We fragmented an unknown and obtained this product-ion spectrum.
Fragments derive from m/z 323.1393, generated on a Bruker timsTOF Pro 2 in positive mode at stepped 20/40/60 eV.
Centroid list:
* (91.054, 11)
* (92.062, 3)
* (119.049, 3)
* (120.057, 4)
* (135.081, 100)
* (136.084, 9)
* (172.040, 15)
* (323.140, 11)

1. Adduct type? [M+H]+
2. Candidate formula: C19H18N2O3
3. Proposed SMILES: COc1ccc(CNC(=O)c2c[nH]c(=O)c3ccccc23)cc1C
